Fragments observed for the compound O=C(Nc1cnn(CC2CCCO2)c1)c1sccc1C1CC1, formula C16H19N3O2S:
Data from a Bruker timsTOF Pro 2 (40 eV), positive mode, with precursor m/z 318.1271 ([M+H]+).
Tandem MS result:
large [above 30% of base peak]:
123.027 / 151.022
medium [5-30%]:
79.055 / 85.066 / 97.011 / 205.031 / 234.070
small [below 5%]:
67.055 / 125.042 / 203.028 / 204.024 / 217.037 / 218.042 / 246.071 / 318.128
Collision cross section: 180.4
